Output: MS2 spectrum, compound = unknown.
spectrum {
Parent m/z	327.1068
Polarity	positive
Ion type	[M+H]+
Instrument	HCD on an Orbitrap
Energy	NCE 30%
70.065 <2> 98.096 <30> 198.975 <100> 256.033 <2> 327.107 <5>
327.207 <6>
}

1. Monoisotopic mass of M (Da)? 326.0994
2. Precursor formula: C15H24BrN2O+
3. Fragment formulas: 198.975 C8H8BrO+, 98.096 C6H12N+
4. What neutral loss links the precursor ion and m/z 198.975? C7H16N2
5. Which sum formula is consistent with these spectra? C15H23BrN2O
6. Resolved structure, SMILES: COc1ccc(CN(C)C2CCN(C)CC2)cc1Br
7. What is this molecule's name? N-(3-bromo-4-methoxybenzyl)-N,1-dimethyl-4-piperidinamine
